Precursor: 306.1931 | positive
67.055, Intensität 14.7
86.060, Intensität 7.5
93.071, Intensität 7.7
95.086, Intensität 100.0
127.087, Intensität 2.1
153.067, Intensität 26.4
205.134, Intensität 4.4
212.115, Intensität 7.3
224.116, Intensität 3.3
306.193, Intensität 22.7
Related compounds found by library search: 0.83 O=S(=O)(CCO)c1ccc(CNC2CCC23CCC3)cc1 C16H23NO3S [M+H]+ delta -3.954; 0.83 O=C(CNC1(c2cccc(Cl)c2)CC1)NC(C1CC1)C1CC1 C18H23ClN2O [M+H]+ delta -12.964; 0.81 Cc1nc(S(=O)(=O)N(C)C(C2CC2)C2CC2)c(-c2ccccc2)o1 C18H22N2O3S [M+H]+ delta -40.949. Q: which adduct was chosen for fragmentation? [M+H]+. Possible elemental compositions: C15H23N5O2 (+2.1 ppm), C15H31NOS2 (+3.7 ppm), C10H24ClN9 (+4.9 ppm); 10 CHNOPSFCl formulas within 10 ppm. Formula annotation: C15H23N5O2. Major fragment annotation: 224.116 C9H14N5O2+, 212.115 C8H14N5O2+, 95.086 C7H11+, 93.071 C7H9+, 86.060 C4H8NO+, 67.055 C5H7+. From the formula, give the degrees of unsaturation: 7. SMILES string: C(=O)(c1cn(CC(=O)N(C)C)nn1)N(C)C(C1CC1)C1CC1. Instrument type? Bruker timsTOF Pro 2. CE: 20 eV. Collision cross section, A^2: 173.9.
